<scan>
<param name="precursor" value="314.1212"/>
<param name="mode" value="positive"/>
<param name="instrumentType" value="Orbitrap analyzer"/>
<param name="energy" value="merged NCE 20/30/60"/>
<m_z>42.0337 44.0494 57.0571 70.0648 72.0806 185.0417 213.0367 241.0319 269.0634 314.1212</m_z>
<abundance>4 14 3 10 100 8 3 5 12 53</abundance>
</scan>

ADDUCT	[M+H]+
FORMULA	C18H19NO2S
SMILES	CN(C)CCOc1ccc2c(c1)Sc1ccccc1CC2=O
